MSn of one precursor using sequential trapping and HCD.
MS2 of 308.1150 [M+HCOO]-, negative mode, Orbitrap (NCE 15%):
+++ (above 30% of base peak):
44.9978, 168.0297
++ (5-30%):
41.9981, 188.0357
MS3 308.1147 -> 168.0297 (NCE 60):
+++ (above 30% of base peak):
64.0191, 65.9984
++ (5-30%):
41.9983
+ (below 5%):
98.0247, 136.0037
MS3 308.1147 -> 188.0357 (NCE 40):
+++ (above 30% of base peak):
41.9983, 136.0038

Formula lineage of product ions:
C12H19FNO7- -(C5H13FO3)-> C7H6NO4-
{"formula": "C11H18FNO5", "class": "Organic acids and derivatives > Keto acids and derivatives > Gamma-keto acids and derivatives", "smiles": "COC(=O)CC(NC(=O)OC(C)(C)C)C(=O)CF", "name": "Boc-D-FMK"}
